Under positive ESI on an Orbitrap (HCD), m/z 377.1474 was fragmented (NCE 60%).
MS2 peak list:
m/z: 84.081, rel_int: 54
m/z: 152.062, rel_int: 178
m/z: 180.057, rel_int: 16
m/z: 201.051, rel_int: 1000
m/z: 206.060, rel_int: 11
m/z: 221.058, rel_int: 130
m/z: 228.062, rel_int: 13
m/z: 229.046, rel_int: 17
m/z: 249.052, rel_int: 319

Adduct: [M+H]+
Neutral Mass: 376.1399
Precursor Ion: C20H20F3N2O2+
Fragments: 249.052 C14H8F3O+; 221.058 C13H8F3+; 201.051 C13H7F2+; 152.062 C12H8+; 84.081 C5H10N+
Formula: C20H19F3N2O2
Rdbe: 11
Groups: amide, lactam, benzene ring, trifluoromethyl
Smiles: O=C(NC1CCCCNC1=O)c1ccccc1-c1ccc(C(F)(F)F)cc1
